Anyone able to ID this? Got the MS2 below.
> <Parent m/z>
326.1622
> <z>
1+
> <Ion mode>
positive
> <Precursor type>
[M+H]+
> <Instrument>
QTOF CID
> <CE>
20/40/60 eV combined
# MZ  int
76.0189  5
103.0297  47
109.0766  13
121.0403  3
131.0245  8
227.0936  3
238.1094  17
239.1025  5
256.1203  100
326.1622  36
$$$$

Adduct [M+H]+ -> M = 326.1622 - 1.0073 = 325.1549 Da
Elemental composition C17H19N5O2 (+3.2 ppm, RDBE 11), picked from 30 formulas within 10 ppm.
Consistent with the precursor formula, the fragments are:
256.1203 C13H14N5O+, loss of C4H6O
238.1094 C13H12N5+, loss of C4H8O2
131.0245 C7H3N2O+, loss of C10H17N3O
121.0403 C6H5N2O+, loss of C11H15N3O
109.0766 C6H9N2+, loss of C11H11N3O2
103.0297 C6H3N2+, loss of C11H17N3O2
76.0189 C5H2N+, loss of C12H18N4O2
Fragment-to-structure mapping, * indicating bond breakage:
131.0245 *C(=O)c1ccc(C#N)cn1
121.0403 *C(*)c1noc(C(C)C)n1
103.0297 *c1ccc(C#N)cn1
76.0189 *c1ccc(*)nc1
Confirmed: CC(C)c1nc(C2CCCN(C(=O)c3ccc(C#N)cn3)C2)no1 (C17H19N5O2).
